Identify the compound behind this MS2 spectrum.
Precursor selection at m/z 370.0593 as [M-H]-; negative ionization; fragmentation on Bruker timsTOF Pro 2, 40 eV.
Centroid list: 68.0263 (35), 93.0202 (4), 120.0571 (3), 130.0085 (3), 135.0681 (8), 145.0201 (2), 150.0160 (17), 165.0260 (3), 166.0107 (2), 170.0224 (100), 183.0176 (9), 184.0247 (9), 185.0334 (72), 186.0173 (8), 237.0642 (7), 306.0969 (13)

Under [M-H]-, neutral M equals 370.0593 + 1.0073 = 371.0666 Da.
Mass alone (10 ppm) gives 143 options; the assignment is C14H12F3N5O2S, error +0.5 ppm, RDBE 10.
MS2 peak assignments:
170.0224 C8H3F3N-, loss of C6H8N4O2S
150.0160 C8H2F2N-, loss of C6H9FN4O2S
135.0681 C6H7N4-, loss of C8H4F3NO2S
120.0571 C6H6N3-, loss of C8H5F3N2O2S
93.0202 C3HN4-, loss of C11H10F3NO2S
68.0263 C2H2N3-, loss of C12H9F3N2O2S
Everything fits N#Cc1ccc(S(=O)(=O)NC2CCCn3ncnc32)c(C(F)(F)F)c1, a C14H12F3N5O2S molecule.
